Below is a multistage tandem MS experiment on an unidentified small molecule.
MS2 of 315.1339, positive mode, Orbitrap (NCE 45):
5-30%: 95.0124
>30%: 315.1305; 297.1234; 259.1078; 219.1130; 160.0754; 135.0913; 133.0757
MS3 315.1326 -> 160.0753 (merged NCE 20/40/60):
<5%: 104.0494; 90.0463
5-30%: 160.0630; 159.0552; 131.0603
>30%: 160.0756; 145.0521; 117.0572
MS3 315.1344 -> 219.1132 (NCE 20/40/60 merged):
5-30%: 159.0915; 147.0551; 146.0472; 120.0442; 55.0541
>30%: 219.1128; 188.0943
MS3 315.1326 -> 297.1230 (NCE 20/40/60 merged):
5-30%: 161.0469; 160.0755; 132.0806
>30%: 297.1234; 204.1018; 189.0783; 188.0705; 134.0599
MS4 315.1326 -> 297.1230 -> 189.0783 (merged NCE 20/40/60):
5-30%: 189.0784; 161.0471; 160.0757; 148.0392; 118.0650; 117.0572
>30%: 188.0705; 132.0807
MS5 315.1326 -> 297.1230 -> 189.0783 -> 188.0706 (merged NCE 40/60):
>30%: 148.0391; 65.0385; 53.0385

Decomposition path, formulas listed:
C17H19N2O4+ -(C7H9NO3)-> C10H10NO+
C17H19N2O4+ -(C5H4O2)-> C12H15N2O2+
C17H19N2O4+ -(H2O)-> C17H17N2O3+ -(C6H6NO)-> C11H11NO2+ -(H)-> C11H10NO2+
Adduct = [M+H]+
Formula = C17H18N2O4
Smiles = COc1ccc(NC(=O)c2ccco2)cc1N1CCCCC1=O
